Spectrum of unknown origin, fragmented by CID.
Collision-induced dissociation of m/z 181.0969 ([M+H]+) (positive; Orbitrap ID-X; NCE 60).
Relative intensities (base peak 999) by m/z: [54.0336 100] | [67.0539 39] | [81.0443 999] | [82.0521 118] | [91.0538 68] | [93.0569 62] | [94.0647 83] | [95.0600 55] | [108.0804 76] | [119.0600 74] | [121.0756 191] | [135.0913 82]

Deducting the [M+H]+ adduct from the precursor gives 181.0969 - 1.0073 = 180.0896 Da.
Filtering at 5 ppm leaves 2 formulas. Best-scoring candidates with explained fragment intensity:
C9H12N2O2 -1.4 ppm, 100%
C4H13ClN6 +3.3 ppm, 0%
Since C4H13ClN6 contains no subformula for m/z 121.0756, and C9H12N2O2 yields C7H9N2+, the latter is preferred.
Of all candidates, C9H12N2O2 explains the product ions best (-1.4 ppm, RDBE 5).
Fragment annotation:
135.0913 C8H11N2+, loss of formic acid (or H2O + CO) (CH2O2)
121.0756 C7H9N2+, loss of acetic acid (C2H4O2)
119.0600 C7H7N2+, loss of C2H6O2
94.0647 C6H8N+, loss of C3H5NO2
93.0569 C6H7N+, loss of C3H6NO2
82.0521 C4H6N2+, loss of C5H7O2
81.0443 C4H5N2+, loss of C5H8O2
Substructures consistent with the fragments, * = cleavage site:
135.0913 *CC1CCn2cncc2C1
121.0756 *C1CCn2cncc2C1
119.0600 *C1CCn2cncc2C1
We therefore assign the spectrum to O=C(O)CC1CCn2cncc2C1, a compound of formula C9H12N2O2.
